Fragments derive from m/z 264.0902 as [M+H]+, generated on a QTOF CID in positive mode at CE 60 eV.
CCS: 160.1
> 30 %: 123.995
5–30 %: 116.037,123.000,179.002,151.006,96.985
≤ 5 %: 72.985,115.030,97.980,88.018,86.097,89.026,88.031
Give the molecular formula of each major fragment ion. 179.002 C8H4ClN2O+; 151.006 C7H4ClN2+; 116.037 C7H4N2+. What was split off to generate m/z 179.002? C5H11N. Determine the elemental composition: C13H14ClN3O. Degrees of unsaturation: 8. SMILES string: CCC1(NC(=O)c2n[nH]c3ccc(Cl)cc23)CC1.
